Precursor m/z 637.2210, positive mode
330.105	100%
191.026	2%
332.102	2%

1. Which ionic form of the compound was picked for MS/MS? [2M+Na]+
2. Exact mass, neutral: 307.1155
3. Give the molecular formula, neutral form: C15H18FN3OS
4. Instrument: Bruker timsTOF Pro 2
5. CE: 20/40/60 eV combined
6. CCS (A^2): 241.4
